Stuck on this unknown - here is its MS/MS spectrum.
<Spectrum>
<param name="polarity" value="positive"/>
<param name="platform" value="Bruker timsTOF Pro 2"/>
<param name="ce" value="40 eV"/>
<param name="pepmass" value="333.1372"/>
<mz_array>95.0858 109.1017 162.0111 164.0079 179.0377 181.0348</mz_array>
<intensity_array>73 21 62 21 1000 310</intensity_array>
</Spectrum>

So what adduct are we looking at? [M+H]+
What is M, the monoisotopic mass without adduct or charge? 332.1292
Parent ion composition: C18H22ClN2O2+
Label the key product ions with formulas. 179.0377 C9H8ClN2+, 162.0111 C9H5ClN+, 95.0858 C7H11+
What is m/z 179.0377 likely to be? C9H8ClN2+
Interpret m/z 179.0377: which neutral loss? C9H14O2
What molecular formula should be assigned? C18H21ClN2O2
Rings/DBs: 9
Which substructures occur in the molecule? amide; benzene ring; pyridine; aryl chloride
Can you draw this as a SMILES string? C1(CC(=O)Nc2ccc3cccc(Cl)c3n2)CCOC(CC)C1
